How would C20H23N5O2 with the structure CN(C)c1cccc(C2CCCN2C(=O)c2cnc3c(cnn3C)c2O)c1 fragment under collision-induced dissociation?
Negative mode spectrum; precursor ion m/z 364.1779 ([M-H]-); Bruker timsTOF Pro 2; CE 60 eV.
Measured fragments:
High, 30-100%: 147.044 348.146
Mid, 5-30%: 133.029 146.036 148.051 175.039 217.074 302.104 320.116
Low, 0-5%: 118.042 119.049 176.048 190.063 215.057 319.118 330.137
Collision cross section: 192.4
